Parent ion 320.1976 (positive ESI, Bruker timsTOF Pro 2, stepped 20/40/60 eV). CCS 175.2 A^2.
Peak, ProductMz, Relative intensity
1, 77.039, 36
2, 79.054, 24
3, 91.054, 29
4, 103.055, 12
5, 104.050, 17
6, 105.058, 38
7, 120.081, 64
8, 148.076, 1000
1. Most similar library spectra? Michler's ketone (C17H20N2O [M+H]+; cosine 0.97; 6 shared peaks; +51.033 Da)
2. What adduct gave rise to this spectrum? [M+H]+
3. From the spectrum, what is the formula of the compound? C17H25N3O3
4. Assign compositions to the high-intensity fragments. 148.076 C9H10NO+, 120.081 C8H10N+, 105.058 C7H7N+, 77.039 C6H5+
5. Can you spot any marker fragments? 77.039 = phenyl
6. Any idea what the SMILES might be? COCCN1CCCN(C(=O)c2ccc(N(C)C)cc2)CC1=O
